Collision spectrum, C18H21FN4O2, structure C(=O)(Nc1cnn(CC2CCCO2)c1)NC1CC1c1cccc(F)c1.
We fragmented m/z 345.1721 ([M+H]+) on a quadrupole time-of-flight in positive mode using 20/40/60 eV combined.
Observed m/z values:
67.054:33[C5H7+] 83.029:27 85.065:67[C5H9O+] 109.045:532[C7H6F+] 110.035:57[C4H4N3O+] 115.054:201[C9H7+] 122.035:35[C5H4N3O+] 133.045:113[C9H6F+] 135.061:422[C9H8F+] 137.064:35[C8H8FN+] 152.087:999[C9H11FN+] 194.093:661[C9H12N3O2+] 223.120:68[C10H15N4O2+] 345.173:876[C18H22FN4O2+]
